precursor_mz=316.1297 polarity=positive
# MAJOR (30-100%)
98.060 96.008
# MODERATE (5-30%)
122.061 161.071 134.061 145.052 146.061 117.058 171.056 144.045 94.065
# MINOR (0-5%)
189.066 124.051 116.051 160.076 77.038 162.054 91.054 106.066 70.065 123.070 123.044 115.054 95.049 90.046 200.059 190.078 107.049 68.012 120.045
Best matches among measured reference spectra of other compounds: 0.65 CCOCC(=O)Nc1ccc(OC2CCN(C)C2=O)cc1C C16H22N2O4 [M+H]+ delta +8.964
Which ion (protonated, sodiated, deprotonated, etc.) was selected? [M+H]+
What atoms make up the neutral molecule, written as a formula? C16H17N3O4
Total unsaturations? 10
Structure, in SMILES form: Cc1cc(OC2CCN(C)C2=O)ccc1NC(=O)c1cocn1
Instrument: Bruker timsTOF Pro 2
Energy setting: 60 eV
Collision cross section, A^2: 167.4
